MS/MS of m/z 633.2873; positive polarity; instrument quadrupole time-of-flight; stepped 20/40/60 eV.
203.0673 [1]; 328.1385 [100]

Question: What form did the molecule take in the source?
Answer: [2M+Na]+
Question: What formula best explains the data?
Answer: C14H19N5O3
